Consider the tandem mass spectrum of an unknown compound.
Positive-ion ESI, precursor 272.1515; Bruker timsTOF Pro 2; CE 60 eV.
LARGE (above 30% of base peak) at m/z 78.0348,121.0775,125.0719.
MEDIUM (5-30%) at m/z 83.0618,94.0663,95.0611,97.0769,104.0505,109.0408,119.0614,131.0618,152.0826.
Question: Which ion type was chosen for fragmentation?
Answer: [M+H]+
Question: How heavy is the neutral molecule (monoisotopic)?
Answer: 271.1433
Question: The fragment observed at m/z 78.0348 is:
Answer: C5H4N+
Question: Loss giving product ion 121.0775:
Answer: C7H9N3O
Question: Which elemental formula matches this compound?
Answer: C14H17N5O
Question: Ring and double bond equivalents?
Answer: 9
Question: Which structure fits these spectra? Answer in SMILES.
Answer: n1ccn(C)c(=O)c1N1CCN(c2ccccn2)CC1
